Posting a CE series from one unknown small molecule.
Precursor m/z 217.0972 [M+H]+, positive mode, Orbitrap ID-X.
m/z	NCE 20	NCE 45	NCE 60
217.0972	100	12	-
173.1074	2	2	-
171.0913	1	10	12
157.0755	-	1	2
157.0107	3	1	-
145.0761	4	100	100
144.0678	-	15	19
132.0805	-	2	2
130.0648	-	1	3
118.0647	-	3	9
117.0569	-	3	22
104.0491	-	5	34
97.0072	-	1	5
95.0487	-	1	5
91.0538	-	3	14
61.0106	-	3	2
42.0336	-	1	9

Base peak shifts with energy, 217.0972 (C12H13N2O2+) first, then 145.0761 (C9H9N2+) at the top of the ramp.
Proposed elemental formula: C12H12N2O2. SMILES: CC(C(=O)O)n1ccnc1-c1ccccc1.
